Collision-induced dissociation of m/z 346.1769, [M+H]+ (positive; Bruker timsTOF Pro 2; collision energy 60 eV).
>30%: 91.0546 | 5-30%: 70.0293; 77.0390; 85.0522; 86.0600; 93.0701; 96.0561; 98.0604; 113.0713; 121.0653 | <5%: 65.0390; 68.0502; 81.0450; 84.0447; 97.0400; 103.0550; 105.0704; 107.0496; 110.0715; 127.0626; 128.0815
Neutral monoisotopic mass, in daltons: 345.1689. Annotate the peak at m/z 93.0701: C7H9+. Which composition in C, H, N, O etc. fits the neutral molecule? C18H23N3O4. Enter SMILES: Cc1ccc(OCC(=O)N2CCOC(c3noc(C(C)C)n3)C2)cc1.
